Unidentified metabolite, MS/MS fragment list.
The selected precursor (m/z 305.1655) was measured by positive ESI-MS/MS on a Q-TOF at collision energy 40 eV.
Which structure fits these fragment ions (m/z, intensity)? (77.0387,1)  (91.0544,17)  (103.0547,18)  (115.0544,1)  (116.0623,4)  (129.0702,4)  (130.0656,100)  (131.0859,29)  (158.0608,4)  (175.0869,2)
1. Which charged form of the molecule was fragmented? [M+H]+
2. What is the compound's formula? C20H20N2O
3. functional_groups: amide, benzene ring, indole
4. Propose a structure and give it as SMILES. O=C(Cc1c[nH]c2ccccc12)NC1(c2ccccc2)CCC1
